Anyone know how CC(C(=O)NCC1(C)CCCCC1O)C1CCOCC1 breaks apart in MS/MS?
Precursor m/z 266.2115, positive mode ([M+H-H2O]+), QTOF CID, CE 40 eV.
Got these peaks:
67.0545 (236) (C5H7+)
81.0697 (111) (C6H9+)
83.0491 (1000) (C5H7O+)
95.0860 (207) (C7H11+)
97.0650 (697) (C6H9O+)
109.1016 (370) (C8H13+)
113.0966 (129) (C7H13O+)
141.0909 (123) (C8H13O2+)
Ion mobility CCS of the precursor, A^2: 164.1
